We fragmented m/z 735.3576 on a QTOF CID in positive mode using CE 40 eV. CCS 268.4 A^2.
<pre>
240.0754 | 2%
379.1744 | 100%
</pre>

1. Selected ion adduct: [2M+Na]+
2. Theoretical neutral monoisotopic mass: 356.1848
3. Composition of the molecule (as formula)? C19H24N4O3
4. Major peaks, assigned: 379.1744 C19H24N4NaO3+
5. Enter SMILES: O=C(O)CCC1CCCCN1C(=O)CCc1nncn1-c1ccccc1
